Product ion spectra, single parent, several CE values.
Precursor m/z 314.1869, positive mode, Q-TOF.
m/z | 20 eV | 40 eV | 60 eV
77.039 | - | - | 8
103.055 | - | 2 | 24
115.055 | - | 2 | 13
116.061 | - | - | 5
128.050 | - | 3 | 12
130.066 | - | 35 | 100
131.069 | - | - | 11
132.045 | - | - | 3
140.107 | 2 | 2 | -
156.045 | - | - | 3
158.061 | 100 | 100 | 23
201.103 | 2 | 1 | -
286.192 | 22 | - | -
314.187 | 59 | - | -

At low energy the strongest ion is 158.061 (C10H8NO+), but at high energy 130.066 (C9H8N+) outgrows it.
adduct	[M+H]+
fragments	286.192 C17H24N3O+; 158.061 C10H8NO+; 130.066 C9H8N+; 128.050 C9H6N+
formula	C18H23N3O2
smiles	CCCC1(C)C(=O)NCCN1Cc1cc2ccccc2[nH]c1=O
